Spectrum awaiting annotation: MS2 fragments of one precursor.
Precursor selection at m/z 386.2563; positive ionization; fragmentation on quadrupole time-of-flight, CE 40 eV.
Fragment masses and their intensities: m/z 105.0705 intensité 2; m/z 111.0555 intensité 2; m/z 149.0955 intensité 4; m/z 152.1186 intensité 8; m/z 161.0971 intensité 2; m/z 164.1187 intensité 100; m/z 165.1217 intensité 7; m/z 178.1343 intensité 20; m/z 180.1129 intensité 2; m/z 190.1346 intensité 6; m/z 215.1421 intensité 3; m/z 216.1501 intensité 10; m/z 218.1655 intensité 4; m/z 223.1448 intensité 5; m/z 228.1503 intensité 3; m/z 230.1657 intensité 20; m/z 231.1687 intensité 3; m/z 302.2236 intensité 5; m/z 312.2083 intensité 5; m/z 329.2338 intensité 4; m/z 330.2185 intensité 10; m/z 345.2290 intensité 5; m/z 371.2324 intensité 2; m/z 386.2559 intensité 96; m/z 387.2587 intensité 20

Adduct [M+H]+ -> M = 386.2563 - 1.0073 = 385.2490 Da
At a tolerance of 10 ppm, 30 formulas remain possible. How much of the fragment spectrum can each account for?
C21H31N5O2 +3.2 ppm, 86%
C26H31N3 -7.2 ppm, 72%
C19H30F3N5 +9.6 ppm, 73%
m/z 223.1448 fits C12H19N2O2+ from C21H31N5O2 but has no sub-formula in C19H30F3N5.
Best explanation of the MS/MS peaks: C21H31N5O2 (+3.2 ppm, RDBE 9).
Interpretation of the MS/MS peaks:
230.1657 C14H20N3+, loss of C7H12N2O2
223.1448 C12H19N2O2+, loss of C9H13N3
216.1501 C13H18N3+, loss of C8H14N2O2
190.1346 C11H16N3+, loss of C10H16N2O2
178.1343 C10H16N3+, loss of C11H16N2O2
164.1187 C9H14N3+, loss of C12H18N2O2
152.1186 C8H14N3+, loss of C13H18N2O2
For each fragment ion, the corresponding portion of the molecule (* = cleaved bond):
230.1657 *C(*)C1CCN(c2nccc(C(C)(C)C)n2)CC1
216.1501 *C1CCN(c2nccc(C(C)(C)C)n2)CC1
152.1186 *N(*)c1nccc(C(C)(C)C)n1
The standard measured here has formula C21H31N5O2 and structure Cc1noc(C2CCCOC2C2CCN(c3nccc(C(C)(C)C)n3)CC2)n1.
